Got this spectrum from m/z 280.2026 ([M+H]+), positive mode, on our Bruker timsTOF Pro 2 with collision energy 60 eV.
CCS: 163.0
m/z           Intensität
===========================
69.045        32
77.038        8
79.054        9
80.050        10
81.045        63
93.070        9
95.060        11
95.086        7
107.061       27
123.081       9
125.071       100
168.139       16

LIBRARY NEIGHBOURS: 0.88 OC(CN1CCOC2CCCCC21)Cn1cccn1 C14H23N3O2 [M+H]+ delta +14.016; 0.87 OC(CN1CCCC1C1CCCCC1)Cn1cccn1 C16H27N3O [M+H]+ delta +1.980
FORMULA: C15H25N3O2
PRECURSOR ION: C15H26N3O2+
GROUPS: alcohol, tertiary amine, piperidine, pyrazole
SMILES: OC(CN1CCCC2(CCOCC2)C1)Cn1cccn1
NAME: 1-{9-oxa-2-azaspiro[5.5]undecan-2-yl}-3-(1H-pyrazol-1-yl)propan-2-ol
